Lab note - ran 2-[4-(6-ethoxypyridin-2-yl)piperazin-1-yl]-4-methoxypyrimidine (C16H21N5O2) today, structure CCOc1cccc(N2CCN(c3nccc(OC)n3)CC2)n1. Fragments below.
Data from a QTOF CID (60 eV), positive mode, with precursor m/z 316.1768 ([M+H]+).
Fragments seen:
         idx          m/e    rel. int.
======================================
           1       66.034           16
           2       78.034           31
           3       83.061           50
           4       93.046           40
           5       94.029           77
           6       95.061           41
           7       96.045           34
           8      109.040           77
           9      109.069           26
          10      119.061           29
          11      124.087           24
          12      135.053           25
          13      136.052           24
          14      137.059           25
          15      137.072          100
          16      138.069           29
          17      150.067           22
          18      152.083           65
          19      161.071           16
          20      178.099           19
